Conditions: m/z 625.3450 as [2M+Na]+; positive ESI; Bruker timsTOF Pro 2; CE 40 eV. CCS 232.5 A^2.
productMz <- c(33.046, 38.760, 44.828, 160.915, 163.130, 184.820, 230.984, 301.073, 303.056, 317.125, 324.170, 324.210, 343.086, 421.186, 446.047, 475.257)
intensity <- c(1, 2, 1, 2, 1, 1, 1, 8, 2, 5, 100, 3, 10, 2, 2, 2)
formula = C17H23N3O2
smiles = Cc1cccc2[nH]cc(CCNC(=O)N3CCOC(C)C3)c12
name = 2-methyl-N-[2-(4-methyl-1H-indol-3-yl)ethyl]morpholine-4-carboxamide
